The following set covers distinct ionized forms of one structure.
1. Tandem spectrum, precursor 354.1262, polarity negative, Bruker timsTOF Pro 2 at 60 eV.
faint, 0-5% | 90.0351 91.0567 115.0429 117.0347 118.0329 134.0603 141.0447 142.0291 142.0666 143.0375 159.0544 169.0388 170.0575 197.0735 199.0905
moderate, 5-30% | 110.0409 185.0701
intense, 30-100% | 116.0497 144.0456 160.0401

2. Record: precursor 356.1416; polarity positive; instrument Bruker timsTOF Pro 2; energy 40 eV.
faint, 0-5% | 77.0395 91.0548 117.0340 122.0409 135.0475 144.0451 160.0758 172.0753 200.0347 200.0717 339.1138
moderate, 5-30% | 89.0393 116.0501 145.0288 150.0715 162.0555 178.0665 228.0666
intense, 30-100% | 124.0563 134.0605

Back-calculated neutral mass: 355.1335 from 354.1262 as [M-H]-; 355.1343 from 356.1416 as [M+H]+.
FORMULA: C19H18FN3O3
FRAGMENTS: from the [M+H]+ precursor, 178.0665 C10H9FNO+; 162.0555 C9H8NO2+; 145.0288 C9H5O2+; 134.0605 C8H8NO+; 124.0563 C7H7FN+
SMILES: NC(=O)c1ccccc1CC(=O)NC1CCN(c2ccccc2F)C1=O
